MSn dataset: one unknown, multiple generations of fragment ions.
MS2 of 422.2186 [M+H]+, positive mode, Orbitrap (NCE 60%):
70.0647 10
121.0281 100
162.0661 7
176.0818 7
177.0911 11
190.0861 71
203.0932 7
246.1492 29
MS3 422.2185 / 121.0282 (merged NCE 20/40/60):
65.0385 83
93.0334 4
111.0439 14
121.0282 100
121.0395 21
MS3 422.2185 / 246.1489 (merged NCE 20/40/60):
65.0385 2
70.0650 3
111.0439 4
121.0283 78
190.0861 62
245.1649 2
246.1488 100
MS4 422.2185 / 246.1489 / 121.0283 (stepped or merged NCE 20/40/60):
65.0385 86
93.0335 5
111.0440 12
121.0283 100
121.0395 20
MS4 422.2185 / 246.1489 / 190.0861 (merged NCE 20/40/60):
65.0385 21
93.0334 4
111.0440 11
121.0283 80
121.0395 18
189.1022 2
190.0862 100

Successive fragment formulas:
C23H28N5O3+, minus C16H23N5O gives C7H5O2+
C23H28N5O3+, minus C8H8N4O gives C15H20NO2+, minus C8H15N gives C7H5O2+
C23H28N5O3+, minus C8H8N4O gives C15H20NO2+, minus C4H8 gives C11H12NO2+
- Elemental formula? C23H27N5O3
- Can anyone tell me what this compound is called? 2-[4-(4-BUTOXYBENZOYL)PIPERAZIN-1-YL]-4-METHYL-3H,4H-PYRIDO[3,4-B]PYRAZIN-3-ONE
- What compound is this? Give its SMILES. CCCCOc1ccc(C(=O)N2CCN(c3nc4ccncc4n(C)c3=O)CC2)cc1
